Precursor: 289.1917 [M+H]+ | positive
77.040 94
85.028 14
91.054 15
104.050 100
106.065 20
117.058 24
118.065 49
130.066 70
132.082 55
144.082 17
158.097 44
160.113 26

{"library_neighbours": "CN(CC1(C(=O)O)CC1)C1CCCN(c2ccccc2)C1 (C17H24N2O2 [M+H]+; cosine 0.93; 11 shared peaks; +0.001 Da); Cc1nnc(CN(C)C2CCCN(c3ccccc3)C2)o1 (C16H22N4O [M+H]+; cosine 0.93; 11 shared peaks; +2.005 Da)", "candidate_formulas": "C17H24N2O2 (+2.2 ppm), C15H29O3P (-3.5 ppm), C7H22F2N8O2 (+3.6 ppm), C12H25ClN6 (+5.2 ppm); 10 CHNOPSFCl formulas within 10 ppm", "formula": "C17H24N2O2", "diagnostic_ions": "77.040 = phenyl", "smiles": "CCOC1CC1C(=O)NC1CCCN(c2ccccc2)C1", "name": "2-ethoxy-N-(1-phenylpiperidin-3-yl)cyclopropane-1-carboxamide", "instrument": "Bruker timsTOF Pro 2", "collision_energy": "60 eV", "ccs": "170.2"}
